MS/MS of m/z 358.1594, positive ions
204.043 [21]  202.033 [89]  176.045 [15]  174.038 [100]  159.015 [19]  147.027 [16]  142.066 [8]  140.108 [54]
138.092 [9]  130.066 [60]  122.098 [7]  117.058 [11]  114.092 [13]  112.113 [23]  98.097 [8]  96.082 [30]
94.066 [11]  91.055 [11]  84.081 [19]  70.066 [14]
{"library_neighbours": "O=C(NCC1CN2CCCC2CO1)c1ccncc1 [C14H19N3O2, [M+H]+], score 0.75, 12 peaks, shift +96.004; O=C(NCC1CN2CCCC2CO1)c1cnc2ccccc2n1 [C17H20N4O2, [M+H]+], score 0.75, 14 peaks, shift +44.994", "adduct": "[M+H]+", "formula": "C19H23N3O2S", "fragments": "202.033 C11H8NOS+, 174.038 C10H8NS+, 140.108 C8H14NO+, 112.113 C7H14N+, 96.082 C6H10N+", "diagnostic_ions": "70.066 = pyrrolinium (proline/pyrrolidine immonium)", "smiles": "Cc1ccc(-c2nc(C(=O)NCC3CN4CCCC4CO3)cs2)cc1", "instrument": "Bruker timsTOF Pro 2", "collision_energy": "60 eV", "ccs": "191.6"}
